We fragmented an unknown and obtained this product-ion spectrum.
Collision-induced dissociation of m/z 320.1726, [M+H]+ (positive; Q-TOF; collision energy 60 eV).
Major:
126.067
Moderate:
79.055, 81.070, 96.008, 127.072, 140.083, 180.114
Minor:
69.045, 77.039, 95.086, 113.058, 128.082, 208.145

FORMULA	C15H21N5O3
GROUPS	amide
SMILES	Cn1nc(CC2CCCCC2NC(=O)c2cocn2)n(C)c1=O
